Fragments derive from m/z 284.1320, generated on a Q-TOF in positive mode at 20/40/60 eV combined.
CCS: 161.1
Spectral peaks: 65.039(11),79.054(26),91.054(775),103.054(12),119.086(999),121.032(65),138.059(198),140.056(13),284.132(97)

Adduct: [M+H]+
Formula: C14H21NO3S
Groups: amide, benzene ring
Smiles: CC(C)(C(=O)NCCCS(C)(=O)=O)c1ccccc1
